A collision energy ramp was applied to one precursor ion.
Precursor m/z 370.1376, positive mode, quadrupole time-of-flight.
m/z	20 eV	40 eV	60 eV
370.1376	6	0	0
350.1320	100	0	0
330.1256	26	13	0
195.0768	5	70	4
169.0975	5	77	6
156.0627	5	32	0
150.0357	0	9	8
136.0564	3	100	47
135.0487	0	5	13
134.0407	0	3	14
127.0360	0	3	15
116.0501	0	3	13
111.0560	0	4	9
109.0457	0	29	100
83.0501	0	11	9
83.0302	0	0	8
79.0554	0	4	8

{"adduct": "[M+H]+", "fragments": "350.1320 C17H18F2N3O3+, 330.1256 C17H17FN3O3+, 195.0768 C9H11N2O3+, 169.0975 C8H13N2O2+, 83.0501 C5H7O+", "formula": "C17H18F3N3O3", "smiles": "O=C(NCC(F)(F)c1cccc(F)c1)Nc1cc(C2CCOCC2)on1"}
